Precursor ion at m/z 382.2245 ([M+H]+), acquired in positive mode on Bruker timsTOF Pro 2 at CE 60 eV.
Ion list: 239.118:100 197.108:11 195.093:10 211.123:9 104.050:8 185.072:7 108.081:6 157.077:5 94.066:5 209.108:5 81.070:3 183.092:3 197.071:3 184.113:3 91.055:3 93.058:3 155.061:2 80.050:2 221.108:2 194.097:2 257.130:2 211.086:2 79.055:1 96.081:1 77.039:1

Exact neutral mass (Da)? 381.2165. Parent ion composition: C21H28N5O2+. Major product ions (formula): 239.118 C15H15N2O+, 197.108 C13H13N2+, 195.093 C13H11N2+. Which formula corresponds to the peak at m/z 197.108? C13H13N2+. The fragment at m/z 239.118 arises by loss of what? C6H13N3O. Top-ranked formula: C21H27N5O2. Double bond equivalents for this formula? 11. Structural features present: amide; urea; benzene ring; piperidine; imidazole. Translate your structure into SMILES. NC(=O)NC1CCN(C(=O)c2nc(-c3ccccc3)n3c2CCCCC3)CC1.
